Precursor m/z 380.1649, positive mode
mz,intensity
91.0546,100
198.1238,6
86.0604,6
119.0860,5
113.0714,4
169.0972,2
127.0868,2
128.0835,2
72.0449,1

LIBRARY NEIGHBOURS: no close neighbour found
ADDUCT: [M+H]+
CANDIDATE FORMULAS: C15H26FN3O5S (-0.3 ppm), C18H25N3O4S (+2.8 ppm), C10H24F3N7O3S (-9.8 ppm); 84 CHNOPSFCl formulas within 10 ppm
FORMULA: C18H25N3O4S
PRECURSOR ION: C18H26N3O4S+
FRAGMENTS: 198.1238 C9H16N3O2+, 119.0860 C9H11+, 113.0714 C5H9N2O+, 91.0546 C7H7+, 86.0604 C4H8NO+
DIAGNOSTIC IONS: 91.0546 = benzyl/tropylium
SMILES: CC(C)c1nnc(C2CN(S(=O)(=O)CC(C)c3ccccc3)CCO2)o1
INSTRUMENT: Bruker timsTOF Pro 2
COLLISION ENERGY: 40 eV
CCS: 186.2
